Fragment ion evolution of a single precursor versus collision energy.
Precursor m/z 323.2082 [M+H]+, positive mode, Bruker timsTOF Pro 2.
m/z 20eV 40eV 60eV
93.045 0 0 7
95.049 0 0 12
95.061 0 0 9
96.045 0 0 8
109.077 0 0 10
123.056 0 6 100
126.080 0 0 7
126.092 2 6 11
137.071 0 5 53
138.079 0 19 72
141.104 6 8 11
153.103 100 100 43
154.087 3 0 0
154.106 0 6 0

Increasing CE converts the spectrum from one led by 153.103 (C8H13N2O+) to one led by 123.056 (C6H7N2O+).
{"fragments": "153.103 C8H13N2O+; 141.104 C7H13N2O+; 138.079 C7H10N2O+; 137.071 C7H9N2O+; 126.092 C7H12NO+; 123.056 C6H7N2O+; 109.077 C6H9N2+; 95.049 C6H7O+", "formula": "C16H26N4O3", "smiles": "CCc1nn(C)c(OC)c1CNC(=O)C(CC)N1CCCC1=O", "name": "N-[(3-ethyl-5-methoxy-1-methyl-1H-pyrazol-4-yl)methyl]-2-(2-oxopyrrolidin-1-yl)butanamide"}
